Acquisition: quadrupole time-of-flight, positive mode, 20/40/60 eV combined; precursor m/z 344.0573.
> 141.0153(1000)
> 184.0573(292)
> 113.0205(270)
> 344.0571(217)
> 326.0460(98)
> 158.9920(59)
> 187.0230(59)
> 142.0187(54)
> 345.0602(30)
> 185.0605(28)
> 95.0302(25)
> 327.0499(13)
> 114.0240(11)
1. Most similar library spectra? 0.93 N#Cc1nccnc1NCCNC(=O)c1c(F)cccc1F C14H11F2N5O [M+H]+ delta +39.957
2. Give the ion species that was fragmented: [M+H]+
3. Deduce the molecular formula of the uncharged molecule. C15H12F3NO3S
4. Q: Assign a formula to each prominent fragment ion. 326.0460 C15H11F3NO2S+, 184.0573 C9H8F2NO+
5. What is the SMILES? C(=O)(NCCS(=O)(=O)c1ccccc1F)c1cc(F)ccc1F
